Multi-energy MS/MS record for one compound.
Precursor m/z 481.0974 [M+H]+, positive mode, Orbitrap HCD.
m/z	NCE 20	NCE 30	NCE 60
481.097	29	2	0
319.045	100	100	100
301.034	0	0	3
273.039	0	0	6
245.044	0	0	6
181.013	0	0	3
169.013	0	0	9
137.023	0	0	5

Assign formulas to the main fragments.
319.045 C15H11O8+
What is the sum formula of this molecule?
C21H20O13
Class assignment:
Phenylpropanoids and polyketides / Flavonoids
Name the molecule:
Gossypin
Q: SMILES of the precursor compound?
O=c1c(O)c(-c2ccc(O)c(O)c2)oc2c(OC3OC(CO)C(O)C(O)C3O)c(O)cc(O)c12
Exam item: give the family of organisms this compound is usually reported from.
Crassulaceae
